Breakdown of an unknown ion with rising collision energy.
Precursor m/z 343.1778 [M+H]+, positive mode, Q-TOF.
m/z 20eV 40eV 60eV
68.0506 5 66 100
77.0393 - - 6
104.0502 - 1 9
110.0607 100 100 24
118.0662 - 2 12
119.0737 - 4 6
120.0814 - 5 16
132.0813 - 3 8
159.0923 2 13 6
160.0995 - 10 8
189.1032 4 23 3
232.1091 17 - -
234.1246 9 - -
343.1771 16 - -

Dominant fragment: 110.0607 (C6H8NO+) at low energy, 68.0506 (C4H6N+) at high energy.
- Label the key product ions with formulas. 232.1091 C12H14N3O2+; 189.1032 C11H13N2O+; 159.0923 C10H11N2+; 120.0814 C8H10N+; 118.0662 C8H8N+; 110.0607 C6H8NO+; 68.0506 C4H6N+
- Which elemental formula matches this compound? C18H22N4O3
- Putative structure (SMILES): Cc1noc(C)c1CNC(=O)C(=O)N1CCN(c2ccccc2)CC1
